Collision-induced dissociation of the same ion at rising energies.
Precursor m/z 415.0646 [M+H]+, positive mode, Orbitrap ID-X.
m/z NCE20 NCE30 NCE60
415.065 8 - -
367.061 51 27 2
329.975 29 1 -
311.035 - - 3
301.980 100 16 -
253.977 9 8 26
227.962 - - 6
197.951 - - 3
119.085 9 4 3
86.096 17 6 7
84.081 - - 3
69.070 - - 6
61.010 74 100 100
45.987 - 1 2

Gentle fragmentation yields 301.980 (C12H10Cl2NO2S+) as the main ion, while stronger fragmentation makes 61.010 (C2H5S+) the main ion.
{"fragments": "367.061 C17H17Cl2N2O3+, 329.975 C13H10Cl2NO3S+, 301.980 C12H10Cl2NO2S+, 253.977 C11H6Cl2NO2+, 86.096 C5H12N+, 61.010 C2H5S+", "formula": "C18H20Cl2N2O3S", "smiles": "CSCCC(C(=O)N1CCCCC1)N1C(=O)c2cc(Cl)c(Cl)cc2C1=O"}
